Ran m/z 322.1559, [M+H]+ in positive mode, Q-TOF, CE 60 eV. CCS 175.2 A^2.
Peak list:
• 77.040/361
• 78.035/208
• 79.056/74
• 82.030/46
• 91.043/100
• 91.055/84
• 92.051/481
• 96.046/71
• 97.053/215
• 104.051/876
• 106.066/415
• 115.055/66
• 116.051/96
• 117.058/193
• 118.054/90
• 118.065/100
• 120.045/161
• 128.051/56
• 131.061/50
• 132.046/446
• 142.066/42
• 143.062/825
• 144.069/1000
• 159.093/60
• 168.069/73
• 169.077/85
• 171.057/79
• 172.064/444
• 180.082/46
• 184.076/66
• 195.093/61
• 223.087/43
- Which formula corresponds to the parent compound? C19H19N3O2
- SMILES: Cc1cc(CNc2cccc(C(=O)N(C)c3ccccc3)c2)no1
